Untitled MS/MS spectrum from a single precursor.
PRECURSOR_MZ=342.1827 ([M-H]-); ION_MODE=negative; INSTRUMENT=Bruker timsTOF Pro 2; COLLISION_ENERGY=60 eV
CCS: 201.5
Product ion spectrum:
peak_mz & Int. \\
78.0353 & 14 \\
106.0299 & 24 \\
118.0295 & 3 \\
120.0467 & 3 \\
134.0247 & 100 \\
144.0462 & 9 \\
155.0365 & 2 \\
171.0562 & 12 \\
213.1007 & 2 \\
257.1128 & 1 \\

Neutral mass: 343.1896
Parent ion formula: C19H24N3O3-
Product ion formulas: 134.0247 C7H4NO2-; 106.0299 C6H4NO-; 78.0353 C5H4N-
What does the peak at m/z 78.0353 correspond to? C5H4N-
Fragment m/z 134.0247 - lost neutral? C12H20N2O
What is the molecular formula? C19H25N3O3
RDBE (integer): 9
Does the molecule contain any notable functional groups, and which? amide; benzene ring; pyrazole
Structure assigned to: 1-methyl-N-{4-[(oxolan-3-yl)methoxy]phenyl}-3-(propan-2-yl)-1H-pyrazole-5-carboxamide
Can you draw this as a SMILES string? C1OCCC1COc1ccc(NC(=O)c2cc(C(C)C)nn2C)cc1
